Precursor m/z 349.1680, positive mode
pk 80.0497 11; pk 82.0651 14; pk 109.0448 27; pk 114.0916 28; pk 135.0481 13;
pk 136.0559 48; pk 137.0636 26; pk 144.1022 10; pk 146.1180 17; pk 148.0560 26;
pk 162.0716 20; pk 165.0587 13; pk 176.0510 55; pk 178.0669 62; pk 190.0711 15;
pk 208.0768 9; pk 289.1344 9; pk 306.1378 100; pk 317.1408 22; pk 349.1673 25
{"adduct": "[M+H]+", "formula": "C17H21FN4O3", "fragments": "317.1408 C16H18FN4O2+, 114.0916 C6H12NO+, 109.0448 C7H6F+", "neutral_losses": "CH4O (methanol) to 317.1408", "smiles": "COCC1CC(OC)CN1C(=O)c1cn(-c2cc(C)cc(F)c2)nn1", "name": "1-(3-fluoro-5-methylphenyl)-4-[(2S,4S)-4-methoxy-2-(methoxymethyl)pyrrolidine-1-carbonyl]-1H-1,2,3-triazole", "instrument": "Bruker timsTOF Pro 2", "collision_energy": "20/40/60 eV combined", "ccs": "185.4"}
